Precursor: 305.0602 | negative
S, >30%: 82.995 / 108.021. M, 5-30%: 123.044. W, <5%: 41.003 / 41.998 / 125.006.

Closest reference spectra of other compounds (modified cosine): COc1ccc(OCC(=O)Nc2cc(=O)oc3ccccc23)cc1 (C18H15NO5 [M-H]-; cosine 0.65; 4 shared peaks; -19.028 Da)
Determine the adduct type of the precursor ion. [M-H]-
What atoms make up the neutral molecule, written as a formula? C14H14N2O4S
Annotated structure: COc1ccccc1OCC(=O)NNC(=O)c1cccs1
Instrument: Orbitrap ID-X
Collision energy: 60% (normalized)
